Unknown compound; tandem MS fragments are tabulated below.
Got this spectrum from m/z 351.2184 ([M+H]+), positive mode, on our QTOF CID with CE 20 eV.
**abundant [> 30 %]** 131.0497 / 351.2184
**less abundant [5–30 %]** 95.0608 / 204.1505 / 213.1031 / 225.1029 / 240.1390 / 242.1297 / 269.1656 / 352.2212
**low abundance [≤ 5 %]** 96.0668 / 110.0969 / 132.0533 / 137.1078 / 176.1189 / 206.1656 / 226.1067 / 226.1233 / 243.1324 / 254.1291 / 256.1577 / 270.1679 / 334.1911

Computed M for [M+H]+: 351.2184 - 1.0073 = 350.2111
Formula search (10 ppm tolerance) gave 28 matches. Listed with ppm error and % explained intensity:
C13H28ClFN8 +0.5 ppm, 49%
C21H26N4O +1.3 ppm, 80%
C18H27FN4O2 -1.9 ppm, 47%
C11H24F2N10O +2.5 ppm, 54%
Going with C21H26N4O here - most fragments fit it, +1.3 ppm off, RDBE 11.
The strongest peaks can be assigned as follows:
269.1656 C17H21N2O+, loss of C4H6N2
242.1297 C14H16N3O+, loss of C7H11N
240.1390 C16H18NO+, loss of C5H9N3
225.1029 C14H13N2O+, loss of C7H14N2
204.1505 C12H18N3+, loss of C9H9NO
131.0497 C9H7O+, loss of C12H20N4
110.0969 C7H12N+, loss of C14H15N3O
95.0608 C5H7N2+, loss of C16H20N2O
Structural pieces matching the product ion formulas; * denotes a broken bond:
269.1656 *CN(Cc1cc2ccccc2o1)C1CC12CCNCC2
242.1297 *N(Cc1cc2ccccc2o1)Cc1nccn1C
131.0497 *Cc1cc2ccccc2o1
110.0969 *C1CC12CCNCC2
On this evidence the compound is N-[(1-benzofuran-2-yl)methyl]-N-[(1-methyl-1H-imidazol-2-yl)methyl]-6-azaspiro[2.5]octan-1-amine (C21H26N4O), SMILES Cn1ccnc1CN(Cc1cc2ccccc2o1)C1CC12CCNCC2.
